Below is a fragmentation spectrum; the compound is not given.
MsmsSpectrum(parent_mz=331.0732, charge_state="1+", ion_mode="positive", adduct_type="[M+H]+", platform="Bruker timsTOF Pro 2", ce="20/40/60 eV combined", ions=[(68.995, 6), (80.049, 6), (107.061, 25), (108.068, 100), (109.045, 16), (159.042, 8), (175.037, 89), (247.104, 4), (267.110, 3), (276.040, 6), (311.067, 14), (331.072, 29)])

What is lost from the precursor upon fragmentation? FH (hydrogen fluoride) to 311.067. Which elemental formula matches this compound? C14H13F3N2O2S. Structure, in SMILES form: n1cc(C)ncc1CS(=O)(=O)Cc1ccc(C(F)(F)F)cc1.
